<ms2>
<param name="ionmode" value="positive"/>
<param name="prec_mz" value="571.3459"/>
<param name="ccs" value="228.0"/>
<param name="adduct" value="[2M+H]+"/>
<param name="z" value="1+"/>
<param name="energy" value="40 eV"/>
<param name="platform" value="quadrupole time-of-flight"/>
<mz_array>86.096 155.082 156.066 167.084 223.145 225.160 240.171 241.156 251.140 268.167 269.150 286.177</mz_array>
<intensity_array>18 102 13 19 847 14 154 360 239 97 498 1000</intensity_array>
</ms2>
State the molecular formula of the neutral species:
C13H23N3O4
Elemental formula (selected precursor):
C26H47N6O8+
Rings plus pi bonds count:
4
What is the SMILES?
CC(C)CC(NC(=O)C1CCCN(C(N)=O)C1)C(=O)O
